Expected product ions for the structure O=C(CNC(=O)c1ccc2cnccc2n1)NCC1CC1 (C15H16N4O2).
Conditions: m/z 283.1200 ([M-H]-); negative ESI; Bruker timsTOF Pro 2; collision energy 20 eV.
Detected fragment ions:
+++ above 30% of base peak | 153.067 [C7H9N2O2-]; 158.072 [C9H8N3-]; 186.067 [C10H8N3O-]; 283.120 [C15H15N4O2-]
++ 5-30% | 125.071 [C6H9N2O-]; 129.046 [C8H5N2-]; 212.047 [C11H6N3O2-]; 255.125 [C14H15N4O-]
+ below 5% | 131.060 [C8H7N2-]; 152.058; 168.056 [C10H6N3-]; 240.115
